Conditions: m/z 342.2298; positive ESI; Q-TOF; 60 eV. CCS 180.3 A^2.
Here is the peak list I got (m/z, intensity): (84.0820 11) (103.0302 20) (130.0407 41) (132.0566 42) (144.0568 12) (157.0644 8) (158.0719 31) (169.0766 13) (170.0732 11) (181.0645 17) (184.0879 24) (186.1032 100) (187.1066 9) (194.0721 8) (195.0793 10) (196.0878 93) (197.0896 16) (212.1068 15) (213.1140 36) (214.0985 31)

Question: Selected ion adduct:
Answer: [M+H]+
Question: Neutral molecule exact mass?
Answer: 341.2216
Question: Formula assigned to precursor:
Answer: C19H28N5O+
Question: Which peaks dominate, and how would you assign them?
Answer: 196.0878 C12H10N3+, 186.1032 C11H12N3+, 132.0566 C7H6N3+
Question: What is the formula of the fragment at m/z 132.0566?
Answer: C7H6N3+
Question: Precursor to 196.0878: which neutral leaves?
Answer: C7H18N2O
Question: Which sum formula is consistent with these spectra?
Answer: C19H27N5O
Question: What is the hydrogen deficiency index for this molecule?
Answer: 9
Question: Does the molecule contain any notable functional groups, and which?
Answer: amide; tertiary amine; aniline nitrogen; nitrile; pyridine; piperidine; pyrrolidine
Question: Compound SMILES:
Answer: N#Cc1ccc(N2CCC(C(=O)NCCCN3CCCC3)CC2)cn1
